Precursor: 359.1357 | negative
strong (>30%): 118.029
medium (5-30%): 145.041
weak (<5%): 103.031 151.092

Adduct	[M+HCOO]-
Candidate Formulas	C16H18N4O3 (-1.3 ppm), C13H24F2O4S (+3.7 ppm), C10H24Cl2N6O (-4.4 ppm), C9H23FN6OS2 (+5.1 ppm); 39 CHNOPSFCl formulas within 10 ppm
Formula	C16H18N4O3
Smiles	N#Cc1cccc(OCc2cn(CC3(O)CCCOC3)nn2)c1
Instrument	Bruker timsTOF Pro 2
Collision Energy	60 eV
Ccs	183.7
